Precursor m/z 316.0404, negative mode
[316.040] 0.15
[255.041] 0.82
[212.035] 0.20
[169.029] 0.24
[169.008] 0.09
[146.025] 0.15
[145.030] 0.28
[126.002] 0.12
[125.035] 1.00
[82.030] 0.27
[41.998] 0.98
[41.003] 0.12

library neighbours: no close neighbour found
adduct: [M-H]-
candidate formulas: C14H11N3O4S (+2.0 ppm), C12H16NO5PS (-3.2 ppm), C12H13FNO6P (+3.9 ppm), C10H10F2N5O3P (-4.0 ppm), C15H4FN7O (+4.9 ppm); 39 CHNOPSFCl formulas within 5 ppm
formula: C14H11N3O4S
fragments: 146.025 C8H4NO2-; 145.030 C9H5O2-; 125.035 C5H5N2O2-; 41.998 CNO-; 41.003 C2HO-
diagnostic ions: 41.998 = cyanate
smiles: O=C1c2ccccc2C(=O)N1CSCc1cc(=O)[nH]c(=O)[nH]1
instrument: Orbitrap ID-X, MSn scans merged into one pseudo-MS2
collision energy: NCE 15/20/40/60 merged
